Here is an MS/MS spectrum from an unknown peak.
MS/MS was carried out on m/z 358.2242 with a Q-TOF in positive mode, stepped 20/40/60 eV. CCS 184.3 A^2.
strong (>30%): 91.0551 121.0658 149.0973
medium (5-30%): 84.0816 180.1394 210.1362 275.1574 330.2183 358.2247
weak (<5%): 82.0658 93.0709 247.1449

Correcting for [M+H]+, the parent compound comes out at 358.2242 - 1.0073 = 357.2169 Da.
Within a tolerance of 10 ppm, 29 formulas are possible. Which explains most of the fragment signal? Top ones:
C10H29FN9O2P +0.9 ppm, 98%
C19H27N5O2 +1.3 ppm, 98%
C16H28FN5O3 -1.9 ppm, 98%
C19H35NOS2 +2.6 ppm, 96%
Tie-break: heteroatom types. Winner C19H27N5O2 (+1.3 ppm, RDBE 9); runner-up C16H28FN5O3 needs more element kinds.
Going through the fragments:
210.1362 C9H16N5O+, loss of C10H12O
180.1394 C11H18NO+, loss of C8H10N4O
149.0973 C10H13O+, loss of C9H15N5O
121.0658 C8H9O+, loss of C11H19N5O
93.0709 C7H9+, loss of C12H19N5O2
91.0551 C7H7+, loss of C12H21N5O2; benzyl/tropylium
84.0816 C5H10N+, loss of C14H18N4O2; tetrahydropyridinium (piperidine type)
Annotation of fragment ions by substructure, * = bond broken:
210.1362 *N(C)C(=O)c1cn(C2CCNCC2)nn1
180.1394 *N(C)C(C)Cc1ccccc1OC
149.0973 *C(C)Cc1ccccc1OC
121.0658 *Cc1ccccc1OC
Which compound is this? N-[1-(2-methoxyphenyl)propan-2-yl]-N-methyl-1-(piperidin-4-yl)-1H-1,2,3-triazole-4-carboxamide, C19H27N5O2, SMILES COc1ccccc1CC(C)N(C)C(=O)c1cn(C2CCNCC2)nn1.
